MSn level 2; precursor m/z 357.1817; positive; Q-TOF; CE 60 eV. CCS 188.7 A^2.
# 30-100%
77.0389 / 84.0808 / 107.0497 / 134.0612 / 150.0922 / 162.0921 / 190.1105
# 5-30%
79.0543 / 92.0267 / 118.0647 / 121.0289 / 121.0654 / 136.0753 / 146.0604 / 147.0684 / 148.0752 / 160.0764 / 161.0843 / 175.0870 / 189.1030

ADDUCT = [M+H]+
FORMULA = C20H24N2O4
SMILES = c1c(OC)cccc1N1CCN(CCOc2ccccc2C(=O)O)CC1
